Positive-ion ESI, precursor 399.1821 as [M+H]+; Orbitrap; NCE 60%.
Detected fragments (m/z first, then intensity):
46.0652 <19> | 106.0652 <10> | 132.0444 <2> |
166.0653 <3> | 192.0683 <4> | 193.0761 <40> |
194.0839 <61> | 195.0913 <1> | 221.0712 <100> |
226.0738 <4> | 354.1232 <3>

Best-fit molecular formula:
C24H22N4O2
Structural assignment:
CN(C)C(=O)Cc1ccc(NC(=O)c2ccc(-n3cnc4ccccc43)cc2)cc1
